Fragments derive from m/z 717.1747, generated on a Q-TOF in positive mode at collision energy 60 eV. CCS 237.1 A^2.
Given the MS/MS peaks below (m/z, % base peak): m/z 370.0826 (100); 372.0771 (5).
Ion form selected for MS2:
[2M+Na]+
Neutral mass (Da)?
347.0924
Neutral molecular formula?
C18H18ClNO4
Looking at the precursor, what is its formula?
C36H36Cl2N2NaO8+
